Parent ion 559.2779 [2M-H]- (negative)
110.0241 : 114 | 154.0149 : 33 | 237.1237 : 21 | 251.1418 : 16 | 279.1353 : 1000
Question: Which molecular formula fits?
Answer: C14H20N2O4
Question: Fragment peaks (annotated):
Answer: 279.1353 C14H19N2O4-; 110.0241 C5H4NO2-
Question: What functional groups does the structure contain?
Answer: amide, pyridine, morpholine
Question: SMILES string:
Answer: CC(C)CC1COCCN1C(=O)c1cc(O)cc(O)n1
Question: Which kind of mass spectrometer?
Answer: Bruker timsTOF Pro 2
Question: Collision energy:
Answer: 60 eV
Question: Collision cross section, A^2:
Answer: 241.0
